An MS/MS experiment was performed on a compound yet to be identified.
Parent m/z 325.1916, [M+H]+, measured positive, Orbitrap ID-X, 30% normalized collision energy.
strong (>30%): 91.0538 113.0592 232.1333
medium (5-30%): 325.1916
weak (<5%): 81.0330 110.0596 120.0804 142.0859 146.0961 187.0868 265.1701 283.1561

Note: [M+H]+ assumed; M = 325.1916 - 1.0073 = 324.1843 Da.
Tolerance 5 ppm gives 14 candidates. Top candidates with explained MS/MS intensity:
C20H24N2O2 +1.7 ppm, 100%
C17H25FN2O3 -1.8 ppm, 99%
C10H22F2N8O2 +2.9 ppm, 78%
Fragments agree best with C20H24N2O2, which has 10 rings plus double bonds and a +1.7 ppm error.
Top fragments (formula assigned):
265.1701 C18H21N2+, loss of C2H4O2
232.1333 C14H18NO2+, loss of C6H7N
146.0961 C10H12N+, loss of C10H13NO2
120.0804 C8H10N+, loss of C12H15NO2
113.0592 C6H9O2+, loss of C14H16N2
91.0538 C7H7+, loss of C13H18N2O2; benzyl/tropylium
Annotation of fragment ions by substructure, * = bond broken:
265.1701 *C1(Nc2ccccc2)CCN(Cc2ccccc2)CC1
232.1333 *C1(C(=O)OC)CCN(Cc2ccccc2)CC1
91.0538 *Cc1ccccc1
Record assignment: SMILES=COC(=O)C1(Nc2ccccc2)CCN(Cc2ccccc2)CC1; formula=C20H24N2O2
